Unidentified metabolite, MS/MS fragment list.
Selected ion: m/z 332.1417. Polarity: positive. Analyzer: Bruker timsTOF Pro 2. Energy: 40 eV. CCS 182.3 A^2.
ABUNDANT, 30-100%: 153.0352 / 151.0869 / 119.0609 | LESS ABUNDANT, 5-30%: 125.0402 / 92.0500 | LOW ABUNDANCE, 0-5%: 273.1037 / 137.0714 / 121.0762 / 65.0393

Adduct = [M+H]+
Neutral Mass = 331.1332
Precursor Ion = C17H19FN3O3+
Fragments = 153.0352 C8H6FO2+, 151.0869 C8H11N2O+, 137.0714 C7H9N2O+, 125.0402 C7H6FO+, 119.0609 C7H7N2+
Formula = C17H18FN3O3
Rdbe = 10
Groups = carboxylic acid, methoxy, tertiary amine, benzene ring, pyrimidine, aryl fluoride
Smiles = COCc1ncc2c(n1)CCN(Cc1ccc(C(=O)O)cc1F)C2
